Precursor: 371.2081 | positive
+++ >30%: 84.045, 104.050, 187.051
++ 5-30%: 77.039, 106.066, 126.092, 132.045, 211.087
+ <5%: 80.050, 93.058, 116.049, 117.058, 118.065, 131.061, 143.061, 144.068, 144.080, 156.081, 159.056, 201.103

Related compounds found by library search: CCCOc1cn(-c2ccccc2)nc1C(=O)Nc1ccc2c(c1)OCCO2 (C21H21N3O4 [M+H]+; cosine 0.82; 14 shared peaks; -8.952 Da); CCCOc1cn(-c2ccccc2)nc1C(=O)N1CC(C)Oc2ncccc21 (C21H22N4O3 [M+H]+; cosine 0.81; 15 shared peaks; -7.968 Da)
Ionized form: [M+H]+
Chemical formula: C20H26N4O3
What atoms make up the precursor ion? C20H27N4O3+
Fragment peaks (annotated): 211.087 C13H11N2O+; 187.051 C10H7N2O2+; 131.061 C8H7N2+; 126.092 C7H12NO+; 106.066 C7H8N+; 84.045 C4H6NO+; 77.039 C6H5+
Compute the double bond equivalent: 10
Structure, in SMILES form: CCCOc1cn(-c2ccccc2)nc1C(=O)NC1CC(=O)N(C(C)C)C1
Instrument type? Bruker timsTOF Pro 2
Energy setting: 60 eV
CCS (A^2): 196.5
